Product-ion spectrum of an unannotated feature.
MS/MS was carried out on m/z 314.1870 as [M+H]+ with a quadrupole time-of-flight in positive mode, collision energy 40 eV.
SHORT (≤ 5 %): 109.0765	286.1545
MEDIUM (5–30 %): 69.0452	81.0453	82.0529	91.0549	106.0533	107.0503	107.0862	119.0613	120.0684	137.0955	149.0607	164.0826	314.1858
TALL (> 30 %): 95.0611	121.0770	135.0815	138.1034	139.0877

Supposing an [M+H]+ ion, M works out to 314.1870 - 1.0073 = 313.1797 Da.
25 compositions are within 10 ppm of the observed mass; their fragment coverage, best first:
C15H24FN3O3 -1.4 ppm, 100%
C18H23N3O2 +2.2 ppm, 100%
C11H20FN9O +7.1 ppm, 100%
C15H27N3O2S -8.5 ppm, 100%
C13H24ClN7 +5.0 ppm, 86%
Parsimony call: C18H23N3O2 (+2.2 ppm, RDBE 9) beats C15H24FN3O3, which covers the fragments equally but needs more heteroatom kinds.
Working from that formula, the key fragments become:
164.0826 C8H10N3O+, loss of C10H14O
149.0607 C9H9O2+, loss of C9H15N3
138.1034 C7H12N3+, loss of C11H12O2
135.0815 C9H11O+, loss of C9H13N3O
121.0770 C7H9N2+, loss of C11H15NO2
95.0611 C5H7N2+, loss of C13H17NO2
82.0529 C4H6N2+, loss of C14H18NO2
The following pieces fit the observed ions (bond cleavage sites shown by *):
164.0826 *C(=O)NC1CCc2nccn2C1
149.0607 *Oc1ccccc1CCC(*)=O
138.1034 *NC1CCc2nccn2C1
135.0815 *Cc1ccccc1OCC
Hit: 3-(2-ethoxyphenyl)-N-{5H,6H,7H,8H-imidazo[1,2-a]pyridin-6-yl}propanamide, C18H23N3O2, c1ccc(OCC)c(CCC(=O)NC2CCc3nccn3C2)c1
Isomeric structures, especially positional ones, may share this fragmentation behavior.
